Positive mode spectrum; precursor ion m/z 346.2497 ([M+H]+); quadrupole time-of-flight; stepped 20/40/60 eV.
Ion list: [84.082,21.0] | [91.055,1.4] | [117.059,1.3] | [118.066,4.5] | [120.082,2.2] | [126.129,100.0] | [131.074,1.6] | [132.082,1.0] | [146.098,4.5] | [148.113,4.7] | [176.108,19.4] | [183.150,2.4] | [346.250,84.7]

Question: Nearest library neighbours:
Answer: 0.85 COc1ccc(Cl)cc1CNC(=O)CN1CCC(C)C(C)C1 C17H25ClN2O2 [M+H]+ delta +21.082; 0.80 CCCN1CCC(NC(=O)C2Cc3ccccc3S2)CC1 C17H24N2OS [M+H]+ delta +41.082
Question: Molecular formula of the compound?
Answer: C20H31N3O2
Question: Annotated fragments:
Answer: 176.108 C11H14NO+, 148.113 C10H14N+, 146.098 C10H12N+, 126.129 C8H16N+, 118.066 C8H8N+, 84.082 C5H10N+
Question: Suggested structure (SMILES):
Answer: c1ccc(CNC(=O)C2CCCCN2C(C)C)c(N2CCOCC2)c1
